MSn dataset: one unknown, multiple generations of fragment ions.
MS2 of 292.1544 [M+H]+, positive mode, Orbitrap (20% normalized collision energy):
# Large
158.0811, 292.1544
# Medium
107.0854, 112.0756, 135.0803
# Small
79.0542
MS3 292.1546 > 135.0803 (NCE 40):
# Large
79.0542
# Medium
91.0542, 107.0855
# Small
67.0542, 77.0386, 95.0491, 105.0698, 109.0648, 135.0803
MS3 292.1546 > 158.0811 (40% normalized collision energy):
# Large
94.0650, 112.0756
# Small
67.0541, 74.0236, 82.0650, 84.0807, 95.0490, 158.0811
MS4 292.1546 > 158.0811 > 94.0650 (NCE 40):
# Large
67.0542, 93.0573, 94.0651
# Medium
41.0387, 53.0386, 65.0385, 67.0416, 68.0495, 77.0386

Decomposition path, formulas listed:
C16H22NO4+ -(C7H11NO3)-> C9H11O+
C16H22NO4+ -(C9H10O)-> C7H12NO3+ -(CH4O3)-> C6H8N+
{"formula": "C16H21NO4", "smiles": "C1CC2C(CC(C(=O)O)N2C(=O)C2CC3C=CC2CC3)O1"}
